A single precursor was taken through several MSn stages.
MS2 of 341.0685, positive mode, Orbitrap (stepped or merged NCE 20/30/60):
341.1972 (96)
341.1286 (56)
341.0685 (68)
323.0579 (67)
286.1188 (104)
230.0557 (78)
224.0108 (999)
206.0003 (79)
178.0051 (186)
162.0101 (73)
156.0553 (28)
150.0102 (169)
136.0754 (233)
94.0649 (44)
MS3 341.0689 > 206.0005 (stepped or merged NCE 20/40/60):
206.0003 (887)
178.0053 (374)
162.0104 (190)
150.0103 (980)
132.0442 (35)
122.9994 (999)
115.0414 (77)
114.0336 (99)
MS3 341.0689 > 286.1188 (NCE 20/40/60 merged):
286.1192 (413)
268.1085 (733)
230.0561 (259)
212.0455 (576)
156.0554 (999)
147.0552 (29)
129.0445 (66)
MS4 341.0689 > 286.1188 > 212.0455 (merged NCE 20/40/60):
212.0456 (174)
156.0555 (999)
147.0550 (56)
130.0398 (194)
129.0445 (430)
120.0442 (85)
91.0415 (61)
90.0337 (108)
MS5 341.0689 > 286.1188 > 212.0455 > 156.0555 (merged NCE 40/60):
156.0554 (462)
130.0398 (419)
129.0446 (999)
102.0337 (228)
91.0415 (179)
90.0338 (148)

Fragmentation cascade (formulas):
C18H14ClN2O3+ -(C8H9NO)-> C10H5ClNO2+
1. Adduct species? [M+H]+
2. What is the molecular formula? C18H13ClN2O3
3. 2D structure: CC(=O)c1ccc(NC(=O)c2c[nH]c3ccc(Cl)cc3c2=O)cc1
